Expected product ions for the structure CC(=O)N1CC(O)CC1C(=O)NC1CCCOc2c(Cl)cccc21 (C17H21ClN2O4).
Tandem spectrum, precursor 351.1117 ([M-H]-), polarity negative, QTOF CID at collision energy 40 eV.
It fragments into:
mz = [309.1002, 291.0916, 224.0468, 222.0314, 208.0620, 205.0291, 196.0551, 179.0269, 171.0782, 168.0209, 129.0668, 126.9959, 111.0585, 100.0405, 83.0502];
intensity = [924, 142, 36, 98, 22, 33, 43, 1000, 27, 26, 679, 244, 44, 36, 27];
